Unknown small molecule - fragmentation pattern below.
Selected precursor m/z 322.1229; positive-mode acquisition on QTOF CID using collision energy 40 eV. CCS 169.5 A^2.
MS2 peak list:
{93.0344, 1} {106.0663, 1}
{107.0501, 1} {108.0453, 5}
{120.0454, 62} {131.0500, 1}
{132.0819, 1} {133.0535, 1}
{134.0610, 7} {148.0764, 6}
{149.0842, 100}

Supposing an [M+H]+ ion, M works out to 322.1229 - 1.0073 = 321.1156 Da.
Taking C15H19N3O3S from the 53 candidates at 10 ppm (+2.8 ppm error, RDBE 8).
Peak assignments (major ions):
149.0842 C9H11NO+, loss of C6H9N2O2S
148.0764 C9H10NO+, loss of C6H10N2O2S
134.0610 C8H8NO+, loss of C7H12N2O2S
120.0454 C7H6NO+, loss of C8H14N2O2S
108.0453 C6H6NO+, loss of C9H14N2O2S
Fragmentation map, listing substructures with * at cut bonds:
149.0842 *N1CC(C)Oc2ccccc21
148.0764 *N1CC(C)Oc2ccccc21
134.0610 *C1CN(*)c2ccccc2O1
With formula C15H19N3O3S, the structure that explains the spectrum is CC1CN(S(=O)(=O)c2c[nH]c(C(C)C)n2)c2ccccc2O1.
